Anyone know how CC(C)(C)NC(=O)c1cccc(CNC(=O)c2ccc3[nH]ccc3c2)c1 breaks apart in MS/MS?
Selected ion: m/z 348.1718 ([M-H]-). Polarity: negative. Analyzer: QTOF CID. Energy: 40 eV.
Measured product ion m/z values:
{"mz": [116.051, 348.172, 249.104, 115.043, 292.111, 231.114, 203.118, 176.108, 141.046],
 "intensity": [100, 46, 21, 12, 12, 7, 4, 2, 2]}
Ion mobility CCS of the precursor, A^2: 185.3
